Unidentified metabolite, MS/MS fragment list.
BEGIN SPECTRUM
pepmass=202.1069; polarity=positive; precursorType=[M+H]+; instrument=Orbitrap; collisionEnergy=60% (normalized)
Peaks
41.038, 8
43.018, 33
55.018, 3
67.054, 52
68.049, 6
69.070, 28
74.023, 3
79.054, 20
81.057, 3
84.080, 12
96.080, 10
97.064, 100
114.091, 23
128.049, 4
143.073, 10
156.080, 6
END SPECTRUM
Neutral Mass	201.1001
Fragments	114.091 C6H12NO+, 97.064 C6H9O+, 96.080 C6H10N+, 84.080 C5H10N+, 79.054 C6H7+, 69.070 C5H9+, 67.054 C5H7+, 43.018 C2H3O+
Formula	C9H15NO4
Rdbe	3
Smiles	CC(=O)NC(C(=O)O)C1CCOCC1
